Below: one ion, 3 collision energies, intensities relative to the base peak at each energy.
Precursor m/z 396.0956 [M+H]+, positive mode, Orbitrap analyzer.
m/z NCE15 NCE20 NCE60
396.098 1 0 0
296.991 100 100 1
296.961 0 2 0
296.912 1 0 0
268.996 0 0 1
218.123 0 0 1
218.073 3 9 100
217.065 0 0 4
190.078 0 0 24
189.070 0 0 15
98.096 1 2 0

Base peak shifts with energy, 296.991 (C16H10BrO+) first, then 218.073 (C16H10O+) at the top of the ramp.
Fragments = 296.991 C16H10BrO+, 218.073 C16H10O+, 190.078 C15H10+, 189.070 C15H9+
Formula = C22H22BrNO
Class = Indanones
Smiles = O=C1C(=Cc2ccccc2)C(NC2CCCCC2)c2cc(Br)ccc21
